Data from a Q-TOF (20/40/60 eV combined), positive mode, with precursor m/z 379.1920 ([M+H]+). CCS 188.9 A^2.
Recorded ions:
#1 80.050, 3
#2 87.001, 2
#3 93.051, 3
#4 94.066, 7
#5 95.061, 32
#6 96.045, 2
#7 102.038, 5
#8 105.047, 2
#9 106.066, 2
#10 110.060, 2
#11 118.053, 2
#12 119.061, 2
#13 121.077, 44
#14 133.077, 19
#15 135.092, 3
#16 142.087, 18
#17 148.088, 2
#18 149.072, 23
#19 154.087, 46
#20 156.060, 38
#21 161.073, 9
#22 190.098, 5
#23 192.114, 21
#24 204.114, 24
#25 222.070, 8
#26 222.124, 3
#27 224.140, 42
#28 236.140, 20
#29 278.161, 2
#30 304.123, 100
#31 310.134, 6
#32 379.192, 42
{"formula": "C17H26N6O2S", "smiles": "COCCN1C(=O)CC(CNc2nc(C(C)C)ns2)C1c1cnn(C)c1"}
